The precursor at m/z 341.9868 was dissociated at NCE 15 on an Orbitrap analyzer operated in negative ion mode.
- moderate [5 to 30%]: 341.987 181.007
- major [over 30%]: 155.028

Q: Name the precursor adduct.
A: [M-H]-
Q: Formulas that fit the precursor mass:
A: C13H11Cl2N3O2S (-2.4 ppm), C14H12Cl2NO3P (+2.6 ppm), C8H13ClF3NO4S2 (+4.1 ppm); 52 CHNOPSFCl formulas within 5 ppm
Q: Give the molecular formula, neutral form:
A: C13H11Cl2N3O2S
Q: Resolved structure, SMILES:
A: Clc1cc(NC(=O)NNC(=O)c2sccc2C)ccc1Cl
